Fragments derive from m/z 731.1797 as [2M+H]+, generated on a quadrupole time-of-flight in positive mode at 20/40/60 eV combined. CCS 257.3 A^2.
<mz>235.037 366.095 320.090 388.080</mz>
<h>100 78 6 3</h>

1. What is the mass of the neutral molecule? 365.0875
2. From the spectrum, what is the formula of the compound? C18H14F3NO4
3. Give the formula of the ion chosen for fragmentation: C36H29F6N2O8+
4. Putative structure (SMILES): O=C(O)C1CN(C(=O)c2ccc(-c3cc(F)c(F)c(F)c3)cc2)CCO1
